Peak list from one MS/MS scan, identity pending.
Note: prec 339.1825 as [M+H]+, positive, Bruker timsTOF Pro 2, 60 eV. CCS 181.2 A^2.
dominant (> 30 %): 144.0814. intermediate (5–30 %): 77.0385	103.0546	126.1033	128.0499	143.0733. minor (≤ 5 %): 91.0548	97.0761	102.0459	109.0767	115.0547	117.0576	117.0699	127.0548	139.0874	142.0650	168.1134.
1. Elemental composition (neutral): C19H22N4O2
2. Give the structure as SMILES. c1cccc2c(CC(=O)N3CCCC(c4noc(C)n4)C3)cn(C)c12
